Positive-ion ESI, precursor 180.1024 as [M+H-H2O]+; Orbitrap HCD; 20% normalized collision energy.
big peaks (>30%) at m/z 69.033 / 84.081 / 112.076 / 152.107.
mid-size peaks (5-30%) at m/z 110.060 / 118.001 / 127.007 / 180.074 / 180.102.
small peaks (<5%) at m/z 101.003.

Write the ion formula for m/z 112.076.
C6H10NO+
Candidate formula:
C10H15NO3
Note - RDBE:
4
Enter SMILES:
C1CCN(C(=O)C2CC2)CC1C(=O)O
